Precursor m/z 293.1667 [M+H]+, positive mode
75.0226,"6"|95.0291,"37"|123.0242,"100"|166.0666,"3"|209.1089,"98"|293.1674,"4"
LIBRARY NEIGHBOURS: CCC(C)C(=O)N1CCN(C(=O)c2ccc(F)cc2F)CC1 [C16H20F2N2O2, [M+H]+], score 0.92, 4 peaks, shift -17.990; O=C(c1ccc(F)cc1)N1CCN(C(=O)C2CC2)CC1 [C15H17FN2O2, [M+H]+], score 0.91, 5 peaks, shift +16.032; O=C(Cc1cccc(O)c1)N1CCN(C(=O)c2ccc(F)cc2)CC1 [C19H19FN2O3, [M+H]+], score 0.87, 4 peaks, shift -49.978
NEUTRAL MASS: 292.1587
FORMULA: C16H21FN2O2
SMILES: CCC(C)C(=O)N1CCN(C(=O)c2ccc(F)cc2)CC1
INSTRUMENT: Bruker timsTOF Pro 2
COLLISION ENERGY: 20/40/60 eV combined
CCS: 171.9
